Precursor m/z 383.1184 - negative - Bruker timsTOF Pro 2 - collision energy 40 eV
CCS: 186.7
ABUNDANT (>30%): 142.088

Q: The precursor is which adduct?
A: [M-H]-
Q: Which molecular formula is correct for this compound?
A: C18H22ClFN2O4
Q: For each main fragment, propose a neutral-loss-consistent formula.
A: 142.088 C7H12NO2-
Q: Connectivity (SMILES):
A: OC(=O)C1(C)CCN(C(=O)NC2CCOC2c2ccc(Cl)c(F)c2)CC1
Q: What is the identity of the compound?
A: rac-1-{[(2R,3S)-2-(4-chloro-3-fluorophenyl)oxolan-3-yl]carbamoyl}-4-methylpiperidine-4-carboxylic acid
